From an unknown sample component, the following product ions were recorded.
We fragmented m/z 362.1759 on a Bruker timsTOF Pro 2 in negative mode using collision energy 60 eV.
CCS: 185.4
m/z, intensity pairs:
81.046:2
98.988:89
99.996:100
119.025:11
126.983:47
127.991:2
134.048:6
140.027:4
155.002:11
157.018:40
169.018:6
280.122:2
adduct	[M-H]-
formula	C18H26ClN5O
smiles	c1c(Cl)c[nH]c1C(=O)N(C)CC1CCCN(CC)C1c1cnn(C)c1
